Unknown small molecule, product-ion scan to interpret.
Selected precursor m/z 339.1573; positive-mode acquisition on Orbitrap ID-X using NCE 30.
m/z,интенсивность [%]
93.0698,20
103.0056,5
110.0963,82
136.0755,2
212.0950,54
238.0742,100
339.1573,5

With [M+H]+ as the ion type, we get M = 339.1573 - 1.0073 = 338.1500.
formula_candidates=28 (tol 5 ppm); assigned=C16H23ClN4O2; error=-2.8 ppm; rdbe=7
Breaking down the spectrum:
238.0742 C11H13ClN3O+, loss of C5H11NO
212.0950 C10H15ClN3+, loss of C6H9NO2
110.0963 C7H12N+, loss of C9H12ClN3O2
103.0056 C3H4ClN2+, loss of C13H20N2O2
93.0698 C7H9+, loss of C9H15ClN4O2
Rough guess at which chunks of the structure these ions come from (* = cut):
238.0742 *C(=O)N1C2CCC1CC(n1cc(Cl)cn1)C2
212.0950 *N1C2CCC1CC(n1cc(Cl)cn1)C2
110.0963 *C1CC2CCC(C1)N2*
103.0056 *n1cc(Cl)cn1
Hence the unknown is c1c(Cl)cnn1C1CC2CCC(C1)N2C(=O)NC1CCOCC1, corresponding to C16H23ClN4O2.
